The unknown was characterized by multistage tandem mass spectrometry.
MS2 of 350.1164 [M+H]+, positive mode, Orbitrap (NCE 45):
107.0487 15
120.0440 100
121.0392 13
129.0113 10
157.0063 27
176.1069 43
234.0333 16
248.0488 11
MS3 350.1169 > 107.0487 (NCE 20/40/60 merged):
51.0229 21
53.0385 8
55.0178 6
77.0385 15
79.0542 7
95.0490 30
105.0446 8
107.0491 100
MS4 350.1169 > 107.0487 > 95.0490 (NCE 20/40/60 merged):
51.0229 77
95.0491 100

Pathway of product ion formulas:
C16H20N3O4S+ -(C9H13N3O3S)-> C7H7O+ -(C)-> C6H7O+
Identify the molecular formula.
C16H19N3O4S
Any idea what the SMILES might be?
CCCCOc1ccc(C=NNC2=NC(=O)C(CC(=O)O)S2)cc1
